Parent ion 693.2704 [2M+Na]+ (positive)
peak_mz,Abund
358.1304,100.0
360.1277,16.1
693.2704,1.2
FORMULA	C17H22ClN3O2
INSTRUMENT	Bruker timsTOF Pro 2
COLLISION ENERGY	20/40/60 eV combined
CCS	245.1
